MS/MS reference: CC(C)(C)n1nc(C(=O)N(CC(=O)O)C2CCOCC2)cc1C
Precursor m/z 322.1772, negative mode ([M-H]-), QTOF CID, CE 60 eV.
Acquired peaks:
#m/e	RelativeIntensity
80.051	100
121.078	64
81.046	46
137.107	21
65.015	6
109.040	5
106.041	3
138.066	3
148.054	2
CCS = 188.2
